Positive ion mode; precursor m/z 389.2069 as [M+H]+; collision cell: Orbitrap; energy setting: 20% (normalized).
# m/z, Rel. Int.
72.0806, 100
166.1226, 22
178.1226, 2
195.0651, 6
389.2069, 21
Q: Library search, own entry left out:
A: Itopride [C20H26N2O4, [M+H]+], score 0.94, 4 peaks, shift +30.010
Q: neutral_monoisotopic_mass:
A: 388.1998
Q: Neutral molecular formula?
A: C21H28N2O5
Q: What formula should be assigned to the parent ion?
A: C21H29N2O5+
Q: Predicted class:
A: Benzoic acids and derivatives
Q: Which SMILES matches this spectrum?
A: COc1cc(C(=O)NCc2ccc(OCCN(C)C)cc2)cc(OC)c1OC
Q: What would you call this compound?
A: trimethobenzamide
